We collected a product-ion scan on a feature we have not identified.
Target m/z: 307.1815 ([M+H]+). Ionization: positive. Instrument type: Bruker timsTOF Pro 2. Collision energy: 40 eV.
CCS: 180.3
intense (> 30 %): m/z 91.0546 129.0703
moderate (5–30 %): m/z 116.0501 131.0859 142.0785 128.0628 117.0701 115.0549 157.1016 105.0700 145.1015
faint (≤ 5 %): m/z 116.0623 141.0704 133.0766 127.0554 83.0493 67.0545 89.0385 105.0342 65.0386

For [M+H]+ the neutral molecule weighs 307.1815 - 1.0073 = 306.1742.
Formula: C20H22N2O, +3.3 ppm, RDBE 11 (one of 17 candidates at 10 ppm).
Peak-by-peak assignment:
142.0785 C11H10+, loss of C9H13N2O
131.0859 C10H11+, loss of C10H12N2O
129.0703 C10H9+, loss of C10H14N2O
128.0628 C10H8+, loss of C10H15N2O
117.0701 C9H9+, loss of C11H14N2O
116.0501 C8H6N+, loss of C12H17NO
91.0546 C7H7+, loss of C13H16N2O; benzyl/tropylium
Substructures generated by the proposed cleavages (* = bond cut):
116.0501 *Cc1ccc(C#N)cc1
91.0546 *Cc1ccc(*)cc1
Structure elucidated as N#Cc1ccc(CNCC2(c3ccccc3)CCOCC2)cc1; its formula is C20H22N2O.
